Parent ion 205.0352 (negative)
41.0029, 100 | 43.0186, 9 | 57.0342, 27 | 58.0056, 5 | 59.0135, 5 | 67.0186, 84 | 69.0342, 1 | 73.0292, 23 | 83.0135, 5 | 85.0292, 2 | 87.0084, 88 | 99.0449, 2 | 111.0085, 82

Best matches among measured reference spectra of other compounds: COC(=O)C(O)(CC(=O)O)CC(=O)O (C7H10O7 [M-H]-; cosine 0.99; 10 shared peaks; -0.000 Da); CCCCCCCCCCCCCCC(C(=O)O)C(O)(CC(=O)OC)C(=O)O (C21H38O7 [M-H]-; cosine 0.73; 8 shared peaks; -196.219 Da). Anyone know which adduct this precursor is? [M-H]-. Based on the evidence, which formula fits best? C7H10O7. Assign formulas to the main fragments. 87.0084 C3H3O3-; 67.0186 C4H3O-; 41.0029 C2HO-. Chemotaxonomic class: Tricarboxylic acids and derivatives. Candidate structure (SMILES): O=C(O)C(O)(CC(=O)O)CC(=O)OC. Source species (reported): Opuntia ficus-indica. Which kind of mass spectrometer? Orbitrap ID-X. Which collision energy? NCE 60.
